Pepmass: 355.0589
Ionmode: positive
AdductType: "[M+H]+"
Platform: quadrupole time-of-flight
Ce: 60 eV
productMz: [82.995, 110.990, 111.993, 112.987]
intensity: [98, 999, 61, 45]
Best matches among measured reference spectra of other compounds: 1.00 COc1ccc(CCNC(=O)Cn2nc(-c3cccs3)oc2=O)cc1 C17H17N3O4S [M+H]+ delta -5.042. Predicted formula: C15H15FN2O3S2. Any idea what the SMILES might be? O=C(c1cccs1)N1CCN(S(=O)(=O)c2ccc(F)cc2)CC1.
